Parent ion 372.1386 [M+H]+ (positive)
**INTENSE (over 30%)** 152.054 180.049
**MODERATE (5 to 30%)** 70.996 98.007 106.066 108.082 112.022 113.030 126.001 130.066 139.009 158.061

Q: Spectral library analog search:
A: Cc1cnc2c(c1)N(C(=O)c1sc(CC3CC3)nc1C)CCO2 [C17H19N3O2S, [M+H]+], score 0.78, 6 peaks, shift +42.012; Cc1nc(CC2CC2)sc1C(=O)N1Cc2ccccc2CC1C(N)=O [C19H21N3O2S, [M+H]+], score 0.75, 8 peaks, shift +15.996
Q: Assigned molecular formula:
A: C19H21N3O3S
Q: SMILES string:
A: Cc1nc(CC2CC2)sc1C(=O)Nc1ccc(CN2CCOC2=O)cc1
Q: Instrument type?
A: Bruker timsTOF Pro 2
Q: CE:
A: 60 eV
Q: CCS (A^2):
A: 183.9
